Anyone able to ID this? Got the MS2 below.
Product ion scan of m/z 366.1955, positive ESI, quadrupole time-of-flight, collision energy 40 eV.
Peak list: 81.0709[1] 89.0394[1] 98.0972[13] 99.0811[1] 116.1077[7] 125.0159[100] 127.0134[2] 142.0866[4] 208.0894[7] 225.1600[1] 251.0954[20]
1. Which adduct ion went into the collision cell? [M+H]+
2. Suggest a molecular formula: C19H28ClN3O2
3. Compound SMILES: C1CC(NC(=O)N2CCC(C(C)O)C2)CCN1Cc1ccc(Cl)cc1
